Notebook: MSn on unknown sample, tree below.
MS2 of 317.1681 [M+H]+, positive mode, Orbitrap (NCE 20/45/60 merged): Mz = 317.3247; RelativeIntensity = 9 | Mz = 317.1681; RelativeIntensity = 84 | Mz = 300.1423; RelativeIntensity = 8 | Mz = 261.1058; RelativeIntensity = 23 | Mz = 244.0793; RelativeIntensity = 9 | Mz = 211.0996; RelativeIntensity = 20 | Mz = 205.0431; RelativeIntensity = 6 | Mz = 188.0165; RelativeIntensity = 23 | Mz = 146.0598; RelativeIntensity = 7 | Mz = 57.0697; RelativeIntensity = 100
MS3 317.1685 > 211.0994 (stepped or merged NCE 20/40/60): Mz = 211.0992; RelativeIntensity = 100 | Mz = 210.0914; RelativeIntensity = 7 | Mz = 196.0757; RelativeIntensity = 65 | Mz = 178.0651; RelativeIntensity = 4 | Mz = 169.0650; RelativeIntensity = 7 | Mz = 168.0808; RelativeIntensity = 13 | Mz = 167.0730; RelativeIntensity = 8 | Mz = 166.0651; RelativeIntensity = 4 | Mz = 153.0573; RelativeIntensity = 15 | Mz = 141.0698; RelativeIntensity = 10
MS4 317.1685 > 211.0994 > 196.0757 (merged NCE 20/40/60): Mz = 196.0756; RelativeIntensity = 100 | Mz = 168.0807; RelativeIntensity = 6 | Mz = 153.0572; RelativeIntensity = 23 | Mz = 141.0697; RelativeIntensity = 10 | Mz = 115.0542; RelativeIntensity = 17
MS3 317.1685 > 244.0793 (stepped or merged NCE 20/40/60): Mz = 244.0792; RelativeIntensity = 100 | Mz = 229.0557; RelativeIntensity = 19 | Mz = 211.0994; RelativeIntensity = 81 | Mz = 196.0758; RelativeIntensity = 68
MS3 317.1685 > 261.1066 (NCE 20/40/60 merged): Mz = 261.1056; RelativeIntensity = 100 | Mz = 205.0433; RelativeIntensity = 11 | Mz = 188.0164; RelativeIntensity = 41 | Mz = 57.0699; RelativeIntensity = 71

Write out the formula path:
C18H25N2OS+ -(C4H11N)-> C14H14NOS+
C18H25N2OS+ -(C4H8)-> C14H17N2OS+
{"formula": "C18H24N2OS", "name": "Tyrphostin AG 879", "smiles": "CC(C)(C)c1cc(C=C(C#N)C(N)=S)cc(C(C)(C)C)c1O"}
